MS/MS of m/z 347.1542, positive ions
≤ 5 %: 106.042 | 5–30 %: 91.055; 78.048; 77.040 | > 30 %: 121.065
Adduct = [M+H]+
Neutral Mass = 346.1463
Formula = C17H22N4O2S
Fragments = 121.065 C8H9O+, 91.055 C7H7+, 77.040 C6H5+
Smiles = COc1ccc(Cn2ccc(NC(=O)N3CCCSCC3)n2)cc1
Instrument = Bruker timsTOF Pro 2
Collision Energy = 60 eV
Ccs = 186.8
